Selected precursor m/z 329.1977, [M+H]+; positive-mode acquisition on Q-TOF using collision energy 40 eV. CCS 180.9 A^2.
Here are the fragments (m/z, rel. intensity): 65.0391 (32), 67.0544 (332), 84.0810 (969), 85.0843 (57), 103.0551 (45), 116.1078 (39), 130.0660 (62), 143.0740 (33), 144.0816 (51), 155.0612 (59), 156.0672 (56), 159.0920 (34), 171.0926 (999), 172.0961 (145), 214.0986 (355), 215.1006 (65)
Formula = C18H24N4O2
Groups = methoxy, urea, benzene ring, pyrazole
Smiles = COC1(CNC(=O)NCc2cccc(-c3cnn(C)c3)c2)CCC1
